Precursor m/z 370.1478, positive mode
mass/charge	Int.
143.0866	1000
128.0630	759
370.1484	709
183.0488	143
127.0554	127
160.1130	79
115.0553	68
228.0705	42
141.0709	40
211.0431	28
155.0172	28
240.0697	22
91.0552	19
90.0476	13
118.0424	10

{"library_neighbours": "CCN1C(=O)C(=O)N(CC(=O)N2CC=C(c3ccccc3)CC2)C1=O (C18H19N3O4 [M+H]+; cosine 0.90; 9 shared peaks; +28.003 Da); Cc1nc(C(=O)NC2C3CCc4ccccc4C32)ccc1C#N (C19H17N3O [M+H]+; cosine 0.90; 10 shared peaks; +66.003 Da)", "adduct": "[M+H]+", "formula": "C21H23NO3S", "fragments": "183.0488 C9H11O2S+, 143.0866 C11H11+, 128.0630 C10H8+", "groups": "amide, sulfone, benzene ring, piperidine", "smiles": "CCS(=O)(=O)c1cccc(CC(=O)N2CC3CCC2c2ccccc23)c1", "instrument": "Bruker timsTOF Pro 2", "collision_energy": "20/40/60 eV combined", "ccs": "193.2"}
